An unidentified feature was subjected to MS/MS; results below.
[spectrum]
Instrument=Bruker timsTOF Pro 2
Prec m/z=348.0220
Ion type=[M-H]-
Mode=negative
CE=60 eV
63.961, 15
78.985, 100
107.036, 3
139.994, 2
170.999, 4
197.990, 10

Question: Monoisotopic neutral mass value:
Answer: 349.0290
Question: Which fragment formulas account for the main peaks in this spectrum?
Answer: 197.990 C4H8NO4S2-, 78.985 CH3O2S-, 63.961 O2S-
Question: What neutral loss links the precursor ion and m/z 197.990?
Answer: C8H6O3
Question: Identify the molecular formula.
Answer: C12H15NO7S2
Question: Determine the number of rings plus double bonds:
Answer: 6
Question: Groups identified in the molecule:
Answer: carboxylic acid, methoxy, sulfonamide, benzene ring
Question: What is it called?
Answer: 4-[(1,1-dioxo-1lambda6-thiolan-3-yl)sulfamoyl]-3-methoxybenzoic acid
Question: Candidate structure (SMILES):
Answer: C1(NS(=O)(=O)c2ccc(C(=O)O)cc2OC)CCS(=O)(=O)C1
